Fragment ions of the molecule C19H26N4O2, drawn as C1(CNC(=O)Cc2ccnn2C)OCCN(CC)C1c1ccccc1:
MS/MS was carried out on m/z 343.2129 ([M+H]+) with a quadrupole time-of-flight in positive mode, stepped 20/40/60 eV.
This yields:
strong (>30%): 204.1389 343.2138
medium (5-30%): 72.0819 91.0544 95.0606 117.0701 123.0557 152.0822 192.1391 298.1561
weak (<5%): 105.0700 115.0546 143.0859 144.0815 158.0957 160.1117 161.1199 221.1654 256.1473 272.1399
